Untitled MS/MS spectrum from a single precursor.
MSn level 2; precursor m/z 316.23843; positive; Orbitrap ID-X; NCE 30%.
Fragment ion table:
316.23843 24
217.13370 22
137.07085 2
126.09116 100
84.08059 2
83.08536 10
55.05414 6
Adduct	[M+H]+
Neutral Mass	315.2311
Formula	C19H29N3O
Rdbe	7
Smiles	Cc1cccc(N2CCN(C(=O)N3CCC(C)CC3)CC2)c1C
